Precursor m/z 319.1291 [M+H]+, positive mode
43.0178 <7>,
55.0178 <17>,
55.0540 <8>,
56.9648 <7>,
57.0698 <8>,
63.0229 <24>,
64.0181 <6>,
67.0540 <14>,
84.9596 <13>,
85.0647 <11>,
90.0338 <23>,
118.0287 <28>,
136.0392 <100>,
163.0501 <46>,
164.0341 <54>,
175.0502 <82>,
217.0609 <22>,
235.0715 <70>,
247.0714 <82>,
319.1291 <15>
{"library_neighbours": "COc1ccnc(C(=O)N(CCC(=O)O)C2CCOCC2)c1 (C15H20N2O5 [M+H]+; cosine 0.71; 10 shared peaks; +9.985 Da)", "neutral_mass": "318.1216", "candidate_formulas": "C16H18N2O5 (+0.8 ppm), C14H20F2N2O2S (+1.5 ppm), C13H22ClF3O3 (+2.7 ppm), C13H19FN2O6 (-2.8 ppm), C12H25F2O3PS (-3.7 ppm); 29 CHNOPSFCl formulas within 5 ppm", "formula": "C16H18N2O5", "fragments": "247.0714 C12H11N2O4+; 235.0715 C11H11N2O4+; 217.0609 C11H9N2O3+; 175.0502 C9H7N2O2+; 163.0501 C8H7N2O2+; 136.0392 C7H6NO2+; 118.0287 C7H4NO+; 90.0338 C6H4N+", "smiles": "O=C(O)CCN(C(=O)c1nccc2occc12)C1CCOCC1", "instrument": "Orbitrap ID-X, MSn scans merged into one pseudo-MS2", "collision_energy": "merged NCE 20/30/40/60"}
